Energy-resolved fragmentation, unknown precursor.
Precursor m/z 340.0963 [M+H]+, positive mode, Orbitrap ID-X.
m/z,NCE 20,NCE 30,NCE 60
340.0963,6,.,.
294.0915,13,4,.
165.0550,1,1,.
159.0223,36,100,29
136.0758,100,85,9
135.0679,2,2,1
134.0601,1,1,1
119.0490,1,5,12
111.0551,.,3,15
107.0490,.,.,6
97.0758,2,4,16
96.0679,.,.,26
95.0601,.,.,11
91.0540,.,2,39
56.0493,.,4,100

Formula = C14H17N3O5S
Smiles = N(C(Cc1ccc(O)cc1)C(=O)O)S(=O)(=O)c1cnn(C)c1C
